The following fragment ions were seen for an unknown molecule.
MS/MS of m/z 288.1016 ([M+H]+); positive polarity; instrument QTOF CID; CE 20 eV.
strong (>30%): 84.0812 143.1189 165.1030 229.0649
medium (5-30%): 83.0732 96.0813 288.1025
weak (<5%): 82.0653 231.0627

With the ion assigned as [M+H]+, the free molecule has mass 288.1016 - 1.0073 = 287.0943.
Of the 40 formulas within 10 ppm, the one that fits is C11H17N3O4S (+1.2 ppm, RDBE 5).
Breaking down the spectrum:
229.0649 C9H13N2O3S+, loss of C2H5NO
143.1189 C7H15N2O+, loss of C4H3NO3S
96.0813 C6H10N+, loss of C5H8N2O4S
84.0812 C5H10N+, loss of C6H8N2O4S; tetrahydropyridinium (piperidine type)
83.0732 C5H9N+, loss of C6H9N2O4S
82.0653 C5H8N+, loss of C6H10N2O4S
It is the C11H17N3O4S compound drawn as CNC(=O)C1CCCCN1S(=O)(=O)Cc1ccon1.
